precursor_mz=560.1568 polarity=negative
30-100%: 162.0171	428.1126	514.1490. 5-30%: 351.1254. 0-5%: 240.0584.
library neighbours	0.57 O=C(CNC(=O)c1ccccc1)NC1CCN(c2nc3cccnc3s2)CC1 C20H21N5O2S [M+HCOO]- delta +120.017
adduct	[M+HCOO]-
candidate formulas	C27H25ClF3N3O2 (-0.3 ppm), C30H21N5O4 (-1.5 ppm), C30H27ClFN3S (-2.4 ppm), C19H31F6NO4S2 (-2.5 ppm), C24H26ClF4N3O3 (-2.5 ppm); 206 CHNOPSFCl formulas within 5 ppm
formula	C27H25ClF3N3O2
class	Stilbenes
smiles	CC(NC(=O)C(C)(C)Oc1ccc(C(F)(F)F)cn1)C(Cc1ccc(Cl)cc1)c1cccc(C#N)c1
instrument	Orbitrap ID-X
collision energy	NCE 15%
